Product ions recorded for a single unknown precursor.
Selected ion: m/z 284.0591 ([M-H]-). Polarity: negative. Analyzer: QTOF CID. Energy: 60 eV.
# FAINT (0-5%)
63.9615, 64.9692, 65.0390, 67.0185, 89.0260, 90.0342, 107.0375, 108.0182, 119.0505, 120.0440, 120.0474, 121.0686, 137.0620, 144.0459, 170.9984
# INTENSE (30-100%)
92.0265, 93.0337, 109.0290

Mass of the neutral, [M-H]- basis: 284.0591 + 1.0073 = 285.0664 Da
35 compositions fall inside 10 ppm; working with C12H15NO5S (-2.5 ppm; RDBE 6).
Can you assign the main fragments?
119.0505 C8H7O-, loss of C4H7NO4S
93.0337 C6H5O-, loss of C6H9NO4S
92.0265 C6H4O-, loss of C6H10NO4S
67.0185 C4H3O-, loss of C8H11NO4S
63.9615 O2S-, loss of C12H14NO3
Cleaved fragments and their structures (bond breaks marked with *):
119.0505 *c1cccc(OCC)c1
93.0337 *Oc1cccc(*)c1
92.0265 *Oc1cccc(*)c1
Everything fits CCOc1cccc(S(=O)(=O)N2CC(C(=O)O)C2)c1, a C12H15NO5S molecule.
